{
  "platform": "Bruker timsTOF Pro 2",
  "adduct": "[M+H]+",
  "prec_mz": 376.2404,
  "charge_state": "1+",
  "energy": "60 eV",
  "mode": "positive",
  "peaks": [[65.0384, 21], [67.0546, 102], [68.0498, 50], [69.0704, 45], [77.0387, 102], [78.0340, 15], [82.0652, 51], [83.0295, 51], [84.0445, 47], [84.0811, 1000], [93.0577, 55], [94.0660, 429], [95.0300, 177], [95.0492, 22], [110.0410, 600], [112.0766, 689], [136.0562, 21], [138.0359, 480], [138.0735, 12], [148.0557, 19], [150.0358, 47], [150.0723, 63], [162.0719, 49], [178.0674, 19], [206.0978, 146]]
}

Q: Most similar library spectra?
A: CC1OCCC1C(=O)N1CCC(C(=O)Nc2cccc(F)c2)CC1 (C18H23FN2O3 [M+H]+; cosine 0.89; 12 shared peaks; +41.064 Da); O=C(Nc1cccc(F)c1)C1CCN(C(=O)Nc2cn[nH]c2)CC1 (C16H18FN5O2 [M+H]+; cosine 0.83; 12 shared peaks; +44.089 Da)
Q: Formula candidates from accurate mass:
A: C13H32ClF2N7O (+1.7 ppm), C21H30FN3O2 (+2.4 ppm), C16H28F3N7 (-7.2 ppm); 30 CHNOPSFCl formulas within 10 ppm
Q: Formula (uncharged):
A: C21H30FN3O2
Q: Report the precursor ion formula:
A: C21H31FN3O2+
Q: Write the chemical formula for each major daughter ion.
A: 112.0766 C6H10NO+; 110.0410 C6H5FN+; 84.0811 C5H10N+
Q: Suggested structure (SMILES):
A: CC1CCC(CNC(=O)N2CCC(C(=O)Nc3cccc(F)c3)CC2)CC1
